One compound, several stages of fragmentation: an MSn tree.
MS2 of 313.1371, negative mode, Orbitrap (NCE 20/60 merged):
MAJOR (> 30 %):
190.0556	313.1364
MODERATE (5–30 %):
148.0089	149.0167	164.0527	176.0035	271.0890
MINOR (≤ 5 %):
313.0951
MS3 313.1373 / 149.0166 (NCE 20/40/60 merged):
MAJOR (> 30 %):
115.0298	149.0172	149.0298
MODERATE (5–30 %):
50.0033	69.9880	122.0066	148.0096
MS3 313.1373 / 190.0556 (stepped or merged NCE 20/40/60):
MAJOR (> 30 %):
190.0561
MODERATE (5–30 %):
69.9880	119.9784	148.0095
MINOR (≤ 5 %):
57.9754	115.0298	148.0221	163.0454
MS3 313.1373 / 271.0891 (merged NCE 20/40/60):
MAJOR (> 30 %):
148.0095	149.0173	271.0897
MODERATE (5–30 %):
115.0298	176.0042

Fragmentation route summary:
C18H21N2OS-, minus C8H11O gives C10H10N2S-
ADDUCT: [M-H]-
FORMULA: C18H22N2OS
SMILES: CC1CCc2c(sc(NC(=O)C3CC4CCC3C4)c2C#N)C1
